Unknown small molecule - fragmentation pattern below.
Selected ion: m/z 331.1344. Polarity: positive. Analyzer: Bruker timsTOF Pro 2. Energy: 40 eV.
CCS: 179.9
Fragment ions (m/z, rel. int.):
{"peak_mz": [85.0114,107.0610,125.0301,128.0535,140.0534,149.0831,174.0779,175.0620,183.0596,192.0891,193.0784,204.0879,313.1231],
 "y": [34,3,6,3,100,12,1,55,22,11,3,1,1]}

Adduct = [M+H]+
Neutral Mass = 330.1263
Precursor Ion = C15H19N6OS+
Fragments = 192.0891 C8H10N5O+; 183.0596 C8H11N2OS+; 175.0620 C8H7N4O+; 149.0831 C7H9N4+; 140.0534 C7H10NS+; 125.0301 C6H7NS+
Formula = C15H18N6OS
Rdbe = 10
Groups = amide; thiazole; pyrimidine
Smiles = CCc1nc(CCNC(=O)c2nc3nc(C)cc(C)n3n2)cs1
